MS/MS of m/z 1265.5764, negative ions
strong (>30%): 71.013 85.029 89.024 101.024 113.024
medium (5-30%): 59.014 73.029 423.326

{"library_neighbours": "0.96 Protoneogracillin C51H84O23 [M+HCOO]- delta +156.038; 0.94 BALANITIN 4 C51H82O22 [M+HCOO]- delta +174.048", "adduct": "[M-H]-", "formula": "C59H94O29", "np_class": "Terpenoids / Triterpenoids / Oleanane triterpenoids", "smiles": "CC1(C)CCC2(C(=O)OC3OC(COC4OC(CO)C(O)C(O)C4OC4OC(CO)C(O)C(O)C4O)C(O)C(OC4OC(CO)C(O)C(O)C4O)C3O)CCC3(C)C(=CCC4C5(C)CCC(OC6OCC(O)C(O)C6O)C(C)(C(=O)O)C5CCC43C)C2C1", "instrument": "Orbitrap ID-X", "collision_energy": "NCE 60%"}
